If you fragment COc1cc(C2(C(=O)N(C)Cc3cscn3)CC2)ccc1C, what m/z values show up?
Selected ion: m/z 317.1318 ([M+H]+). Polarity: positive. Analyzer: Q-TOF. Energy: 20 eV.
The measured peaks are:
strong (>30%): 161.0968
medium (5-30%): 317.1324 189.0919 286.0902
weak (<5%): 258.0958
CCS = 175.6
